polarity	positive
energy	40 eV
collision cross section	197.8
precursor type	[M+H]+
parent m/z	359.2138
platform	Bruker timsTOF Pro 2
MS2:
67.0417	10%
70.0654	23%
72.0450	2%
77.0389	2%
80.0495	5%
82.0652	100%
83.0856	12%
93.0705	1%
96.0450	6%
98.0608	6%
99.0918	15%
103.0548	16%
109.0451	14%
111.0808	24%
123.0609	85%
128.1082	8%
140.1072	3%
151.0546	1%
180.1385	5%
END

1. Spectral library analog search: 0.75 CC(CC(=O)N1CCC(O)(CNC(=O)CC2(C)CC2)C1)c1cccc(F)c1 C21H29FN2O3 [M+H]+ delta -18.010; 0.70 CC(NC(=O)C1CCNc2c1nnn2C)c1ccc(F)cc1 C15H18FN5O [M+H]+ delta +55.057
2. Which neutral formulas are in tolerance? C14H27FN8S (+0.5 ppm), C21H27FN2O2 (+2.4 ppm), C18H31ClF4 (+4.1 ppm), C13H31FN4O4S (+4.2 ppm), C14H32FN2O5P (+9.0 ppm); 43 CHNOPSFCl formulas within 10 ppm
3. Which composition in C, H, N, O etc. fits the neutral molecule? C21H27FN2O2
4. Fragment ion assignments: 123.0609 C8H8F+, 111.0808 C7H11O+, 99.0918 C5H11N2+, 82.0652 C5H8N+, 70.0654 C4H8N+
5. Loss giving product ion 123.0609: C13H20N2O2
6. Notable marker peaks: 109.0451 = fluorobenzyl; 70.0654 = pyrrolinium (proline/pyrrolidine immonium)
7. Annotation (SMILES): CCCC1CC1C(=O)N1CC2C(C1)C2NC(=O)CCc1ccccc1F
